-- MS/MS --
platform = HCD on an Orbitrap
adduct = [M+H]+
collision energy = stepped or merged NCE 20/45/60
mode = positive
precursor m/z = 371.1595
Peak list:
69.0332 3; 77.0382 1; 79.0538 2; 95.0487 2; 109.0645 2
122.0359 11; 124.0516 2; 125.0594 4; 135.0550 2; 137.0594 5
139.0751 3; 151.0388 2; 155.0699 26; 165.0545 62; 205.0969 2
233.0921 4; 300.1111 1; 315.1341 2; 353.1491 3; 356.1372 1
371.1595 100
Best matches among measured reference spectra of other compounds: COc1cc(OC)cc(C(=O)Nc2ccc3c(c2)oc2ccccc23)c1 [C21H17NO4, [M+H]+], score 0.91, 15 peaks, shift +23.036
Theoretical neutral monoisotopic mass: 370.1529
Deduce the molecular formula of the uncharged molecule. C20H22N2O5
Major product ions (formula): 233.0921 C12H13N2O3+; 165.0545 C9H9O3+; 137.0594 C8H9O2+; 125.0594 C7H9O2+; 122.0359 C7H6O2+
Annotation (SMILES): COc1cc(OC)cc(C(=O)Nc2ccc(N3CCCC3=O)c(OC)c2)c1
